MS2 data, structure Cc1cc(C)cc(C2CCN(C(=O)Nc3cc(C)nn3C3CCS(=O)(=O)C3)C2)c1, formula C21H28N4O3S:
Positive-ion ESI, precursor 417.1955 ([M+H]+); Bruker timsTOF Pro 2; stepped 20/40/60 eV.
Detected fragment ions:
<mz_values>417.197 242.060 124.051 119.017 159.118 133.066 176.145 202.124 144.094 105.071 129.071 119.086</mz_values>
<intensity_values>100 77 32 23 20 18 11 8 7 5 4 3</intensity_values>
Ion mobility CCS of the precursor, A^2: 205.3
